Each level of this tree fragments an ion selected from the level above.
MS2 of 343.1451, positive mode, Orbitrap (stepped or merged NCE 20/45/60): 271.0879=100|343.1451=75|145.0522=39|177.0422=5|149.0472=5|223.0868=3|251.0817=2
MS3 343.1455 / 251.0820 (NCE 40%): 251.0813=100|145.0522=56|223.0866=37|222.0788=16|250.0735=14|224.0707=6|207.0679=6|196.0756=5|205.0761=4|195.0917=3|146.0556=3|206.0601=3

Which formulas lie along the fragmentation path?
C19H20FN2O3+, minus C4H9FO gives C15H11N2O2+
Which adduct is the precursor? [M+H]+. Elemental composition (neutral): C19H19FN2O3. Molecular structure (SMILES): CC(C)(O)COc1ccc2c(Oc3ccc(N)cc3F)ccnc2c1.
